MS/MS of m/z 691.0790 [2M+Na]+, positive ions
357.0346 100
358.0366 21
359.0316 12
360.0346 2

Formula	C15H14N2O3S2
Instrument	Bruker timsTOF Pro 2
Collision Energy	40 eV
Ccs	255.4
